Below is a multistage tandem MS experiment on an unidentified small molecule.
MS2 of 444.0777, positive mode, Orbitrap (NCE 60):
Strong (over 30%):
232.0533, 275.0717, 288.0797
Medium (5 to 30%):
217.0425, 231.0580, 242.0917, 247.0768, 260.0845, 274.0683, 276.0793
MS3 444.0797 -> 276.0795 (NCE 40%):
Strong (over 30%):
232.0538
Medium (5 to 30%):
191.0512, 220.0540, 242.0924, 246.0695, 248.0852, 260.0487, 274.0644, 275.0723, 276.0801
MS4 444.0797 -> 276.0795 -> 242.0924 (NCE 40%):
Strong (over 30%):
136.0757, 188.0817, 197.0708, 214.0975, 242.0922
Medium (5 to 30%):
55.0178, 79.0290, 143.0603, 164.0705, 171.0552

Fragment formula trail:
C21H19ClN3O4S+ -(C8H5ClO2)-> C13H14N3O2S+ -(H2S)-> C13H12N3O2+
1. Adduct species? [M+H]+
2. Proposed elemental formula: C21H18ClN3O4S
3. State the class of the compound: Benzoxazines / Benzoxazinones
4. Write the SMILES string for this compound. Cc1sc(NC(=O)COc2ccc(Cl)cc2)nc1-c1ccc2c(c1)NC(=O)C(C)O2
